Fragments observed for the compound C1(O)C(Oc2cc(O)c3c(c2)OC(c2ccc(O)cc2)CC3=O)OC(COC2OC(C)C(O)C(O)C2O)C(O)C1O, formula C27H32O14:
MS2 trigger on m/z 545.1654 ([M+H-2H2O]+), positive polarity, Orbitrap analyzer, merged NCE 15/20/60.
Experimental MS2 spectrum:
305.102,100 <C16H17O6+>
203.034,58 <C11H7O4+>
202.026,9 <C11H6O4+>
201.018,5 <C11H5O4+>
287.092,5 <C16H15O5+>
85.028,4 <C4H5O2+>
159.044,3 <C10H7O2+>
147.044,3 <C9H7O2+>
59.049,3 <C3H7O+>
